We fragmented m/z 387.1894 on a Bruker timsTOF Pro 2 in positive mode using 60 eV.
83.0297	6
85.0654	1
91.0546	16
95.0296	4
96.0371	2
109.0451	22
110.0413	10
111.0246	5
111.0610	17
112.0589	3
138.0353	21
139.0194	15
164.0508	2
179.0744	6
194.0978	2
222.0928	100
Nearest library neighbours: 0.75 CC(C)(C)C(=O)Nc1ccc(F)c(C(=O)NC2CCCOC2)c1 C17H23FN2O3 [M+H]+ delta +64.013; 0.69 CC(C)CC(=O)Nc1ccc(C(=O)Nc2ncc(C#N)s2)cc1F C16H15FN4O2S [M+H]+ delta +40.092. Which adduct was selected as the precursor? [M+H]+. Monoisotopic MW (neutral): 386.1817. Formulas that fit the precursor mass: C19H25F3N2O3 (+1.0 ppm), C14H23FN8O4 (-1.3 ppm), C15H27N6O4P (-2.6 ppm), C24H31ClS (-3.6 ppm), C13H30N4O7S (-3.6 ppm); 85 CHNOPSFCl formulas within 10 ppm. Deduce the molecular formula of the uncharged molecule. C19H25F3N2O3. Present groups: amide, alcohol, benzene ring, aryl fluoride. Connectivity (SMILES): O=C(Nc1ccc(F)c(C(=O)NCC2(O)CCC(F)(F)CC2)c1)C(C)(C)C.
